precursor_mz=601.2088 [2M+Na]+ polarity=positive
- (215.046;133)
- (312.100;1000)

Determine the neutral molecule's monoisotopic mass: 289.1096. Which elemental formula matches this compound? C11H19N3O4S. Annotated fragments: 215.046 C6H12N2NaO3S+. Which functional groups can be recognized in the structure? amide, lactam, sulfonamide. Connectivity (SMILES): O=C1CN(S(=O)(=O)C(C)C(=O)N(C)C)CN1C1CC1. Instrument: Bruker timsTOF Pro 2. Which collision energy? stepped 20/40/60 eV. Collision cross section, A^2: 232.4.
